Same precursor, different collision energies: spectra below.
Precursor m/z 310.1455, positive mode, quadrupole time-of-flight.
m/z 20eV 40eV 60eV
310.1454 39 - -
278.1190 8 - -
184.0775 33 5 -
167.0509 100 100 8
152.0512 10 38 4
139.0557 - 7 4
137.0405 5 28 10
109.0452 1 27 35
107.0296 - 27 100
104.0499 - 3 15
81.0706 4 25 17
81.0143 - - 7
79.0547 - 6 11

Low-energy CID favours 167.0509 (C9H8FO2+), whereas high-energy CID favours 107.0296 (C7H4F+).
ADDUCT: [M+H]+
FORMULA: C16H20FNO4
SMILES: COCc1cc(C(=O)NC2CCC(C(=O)O)CC2)ccc1F
